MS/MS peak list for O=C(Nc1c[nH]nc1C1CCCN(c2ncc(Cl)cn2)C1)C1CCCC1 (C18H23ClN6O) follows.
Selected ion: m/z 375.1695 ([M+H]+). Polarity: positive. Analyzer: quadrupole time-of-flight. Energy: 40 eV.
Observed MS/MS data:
strong (>30%): 182.0486 279.1128
medium (5-30%): 138.1034 142.0179 150.1036 196.0644 277.0980 357.1597
CCS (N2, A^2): 185.8
